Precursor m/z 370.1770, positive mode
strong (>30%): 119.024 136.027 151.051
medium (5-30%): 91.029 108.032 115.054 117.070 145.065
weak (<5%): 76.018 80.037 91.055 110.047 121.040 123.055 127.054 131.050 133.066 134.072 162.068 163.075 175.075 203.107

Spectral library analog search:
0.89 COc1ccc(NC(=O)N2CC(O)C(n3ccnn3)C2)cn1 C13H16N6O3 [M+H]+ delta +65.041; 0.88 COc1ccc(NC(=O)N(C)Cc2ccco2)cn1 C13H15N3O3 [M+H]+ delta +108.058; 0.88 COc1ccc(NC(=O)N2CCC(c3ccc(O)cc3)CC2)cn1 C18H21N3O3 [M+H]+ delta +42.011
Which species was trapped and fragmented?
[M+H]+
Formulas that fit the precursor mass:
C20H23N3O4 (+2.3 ppm), C15H29F2N3OS2 (-6.2 ppm), C20H24ClN5 (-6.2 ppm), C13H25F6N3S (+6.5 ppm); 64 CHNOPSFCl formulas within 10 ppm
Which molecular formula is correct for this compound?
C20H23N3O4
What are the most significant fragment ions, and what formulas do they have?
151.051 C7H7N2O2+, 145.065 C10H9O+, 136.027 C6H4N2O2+, 119.024 C6H3N2O+, 117.070 C9H9+, 115.054 C9H7+, 108.032 C5H4N2O+, 91.029 C5H3N2+
Putative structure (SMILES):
COc1ccc(NC(=O)N2CCCC2c2ccc3c(c2)OCCCO3)cn1
MS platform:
Bruker timsTOF Pro 2
Which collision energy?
60 eV
CCS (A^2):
192.2
